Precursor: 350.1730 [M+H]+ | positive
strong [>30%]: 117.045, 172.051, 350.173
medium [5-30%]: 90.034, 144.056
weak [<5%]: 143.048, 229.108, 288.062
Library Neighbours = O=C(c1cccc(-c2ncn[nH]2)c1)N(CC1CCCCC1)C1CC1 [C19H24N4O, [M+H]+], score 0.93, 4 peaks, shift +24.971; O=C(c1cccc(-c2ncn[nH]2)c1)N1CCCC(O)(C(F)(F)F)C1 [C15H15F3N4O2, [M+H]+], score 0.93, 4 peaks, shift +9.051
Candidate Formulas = C18H19N7O (+1.8 ppm), C9H26Cl2FN9 (-4.3 ppm), C14H24F5NO3 (-5.5 ppm); 49 CHNOPSFCl formulas within 10 ppm
Formula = C18H19N7O
Fragments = 172.051 C9H6N3O+, 144.056 C8H6N3+, 117.045 C7H5N2+, 90.034 C6H4N+
Smiles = O=C(c1ccc(-n2cccn2)nc1)N1CCCN(c2cccnn2)CC1
Name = 1-[6-(1H-pyrazol-1-yl)pyridine-3-carbonyl]-4-(pyridazin-3-yl)-1,4-diazepane
Instrument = Bruker timsTOF Pro 2
Collision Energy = stepped 20/40/60 eV
Ccs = 181.2
